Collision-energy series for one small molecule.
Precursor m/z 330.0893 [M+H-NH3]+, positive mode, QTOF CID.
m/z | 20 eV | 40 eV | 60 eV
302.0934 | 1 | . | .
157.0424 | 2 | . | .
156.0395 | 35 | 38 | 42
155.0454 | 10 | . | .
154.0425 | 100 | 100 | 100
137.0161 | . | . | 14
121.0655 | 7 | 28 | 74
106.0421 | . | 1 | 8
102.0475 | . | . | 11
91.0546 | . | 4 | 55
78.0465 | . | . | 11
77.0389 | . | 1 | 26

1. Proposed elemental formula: C18H19ClN2O3
2. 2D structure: COc1cccc(CC(=O)NC(C)(C(N)=O)c2cccc(Cl)c2)c1
